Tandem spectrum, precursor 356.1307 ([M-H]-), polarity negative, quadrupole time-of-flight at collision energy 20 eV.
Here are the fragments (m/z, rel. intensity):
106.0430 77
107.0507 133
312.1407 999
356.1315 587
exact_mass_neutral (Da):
357.1376
Formulas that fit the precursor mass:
C20H20FNO4 (+1.0 ppm), C17H25Cl2N3O (+1.4 ppm), C14H26Cl2FN3O2 (-1.8 ppm), C20H23NO3S (-5.3 ppm), C15H26F3NOS2 (-7.9 ppm); 69 CHNOPSFCl formulas within 10 ppm
Candidate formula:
C20H20FNO4
Main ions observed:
312.1407 C19H19FNO2-, 107.0507 C7H7O-, 106.0430 C7H6O-
SMILES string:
Cc1ccc(OC2CCN(C(=O)c3ccc(C(=O)O)cc3F)CC2)cc1
